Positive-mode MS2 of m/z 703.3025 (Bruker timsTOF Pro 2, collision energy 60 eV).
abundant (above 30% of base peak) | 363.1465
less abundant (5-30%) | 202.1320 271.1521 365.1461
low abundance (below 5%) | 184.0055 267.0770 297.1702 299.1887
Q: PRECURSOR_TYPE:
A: [2M+Na]+
Q: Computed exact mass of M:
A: 340.1569
Q: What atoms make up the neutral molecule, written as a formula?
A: C15H24N4O3S
Q: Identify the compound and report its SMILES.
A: Cc1cc(C)n(C2CCCN(C(=O)CN3CCCS3(=O)=O)C2)n1
